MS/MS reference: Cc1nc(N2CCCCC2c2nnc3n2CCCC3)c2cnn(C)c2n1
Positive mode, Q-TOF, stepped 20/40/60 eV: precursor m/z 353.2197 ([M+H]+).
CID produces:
124.087 Th / 34 "C6H10N3+"
147.067 Th / 18 "C7H7N4+"
148.077 Th / 2
190.134 Th / 3 "C11H16N3+"
202.109 Th / 55 "C10H12N5+"
216.125 Th / 4 "C11H14N5+"
230.140 Th / 100 "C12H16N5+"
353.220 Th / 63 "C18H25N8+"
